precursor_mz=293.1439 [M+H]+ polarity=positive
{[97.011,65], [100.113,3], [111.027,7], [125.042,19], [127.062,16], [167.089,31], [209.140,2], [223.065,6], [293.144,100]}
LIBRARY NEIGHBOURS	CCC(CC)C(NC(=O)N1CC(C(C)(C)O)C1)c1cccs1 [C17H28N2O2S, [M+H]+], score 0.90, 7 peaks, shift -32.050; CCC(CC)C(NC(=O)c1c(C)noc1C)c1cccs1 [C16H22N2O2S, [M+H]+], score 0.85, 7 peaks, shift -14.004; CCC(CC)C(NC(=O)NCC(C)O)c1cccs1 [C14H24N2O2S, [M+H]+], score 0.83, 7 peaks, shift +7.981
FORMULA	C14H20N4OS
GROUPS	amide; thiophene
SMILES	CCC(CC)C(NC(=O)Cn1cncn1)c1cccs1
NAME	N-[2-ethyl-1-(thiophen-2-yl)butyl]-2-(1H-1,2,4-triazol-1-yl)acetamide
INSTRUMENT	Bruker timsTOF Pro 2
COLLISION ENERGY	20 eV
CCS	178.3
